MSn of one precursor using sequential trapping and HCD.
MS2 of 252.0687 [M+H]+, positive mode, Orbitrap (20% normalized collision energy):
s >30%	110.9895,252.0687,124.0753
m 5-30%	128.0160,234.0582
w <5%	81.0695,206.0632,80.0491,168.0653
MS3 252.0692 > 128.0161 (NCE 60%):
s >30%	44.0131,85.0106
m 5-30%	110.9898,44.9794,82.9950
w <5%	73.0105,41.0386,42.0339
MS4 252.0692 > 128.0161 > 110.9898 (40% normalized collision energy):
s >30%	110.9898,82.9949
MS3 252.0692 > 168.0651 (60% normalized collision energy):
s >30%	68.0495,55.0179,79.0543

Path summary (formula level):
C12H14NO3S+ -(C7H8O2)-> C5H6NOS+ -(H3N)-> C5H3OS+
C12H14NO3S+ -(C4H4S)-> C8H10NO3+
Best-fit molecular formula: C12H13NO3S. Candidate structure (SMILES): O=C(O)C1CC2CCC1N2C(=O)c1ccsc1.
